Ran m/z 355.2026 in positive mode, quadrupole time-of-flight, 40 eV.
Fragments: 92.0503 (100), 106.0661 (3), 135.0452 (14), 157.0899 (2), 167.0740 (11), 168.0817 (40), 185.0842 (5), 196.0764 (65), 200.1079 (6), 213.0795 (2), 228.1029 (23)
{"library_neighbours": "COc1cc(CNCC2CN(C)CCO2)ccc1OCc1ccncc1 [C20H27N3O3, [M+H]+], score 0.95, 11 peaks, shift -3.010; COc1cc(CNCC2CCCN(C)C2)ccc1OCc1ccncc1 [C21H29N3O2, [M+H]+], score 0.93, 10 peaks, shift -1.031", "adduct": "[M+H]+", "candidate_formulas": "C12H28FN6O3P (+2.5 ppm), C21H26N2O3 (+2.8 ppm), C12H31N6O2PS (-3.8 ppm), C16H26F4N2O2 (+6.4 ppm), C16H24F2N6O (-7.5 ppm); 44 CHNOPSFCl formulas within 10 ppm", "formula": "C21H26N2O3", "fragments": "228.1029 C14H14NO2+; 200.1079 C13H14NO+; 196.0764 C13H10NO+; 185.0842 C12H11NO+; 168.0817 C12H10N+; 167.0740 C12H9N+; 135.0452 C8H7O2+; 92.0503 C6H6N+", "smiles": "COc1cc(CN2CC(C3CCOC3)C2)ccc1OCc1ccncc1"}
